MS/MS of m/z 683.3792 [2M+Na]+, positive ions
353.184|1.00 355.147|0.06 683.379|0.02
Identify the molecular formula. C19H26N2O3. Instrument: Bruker timsTOF Pro 2. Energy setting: 20/40/60 eV combined. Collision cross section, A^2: 265.5.
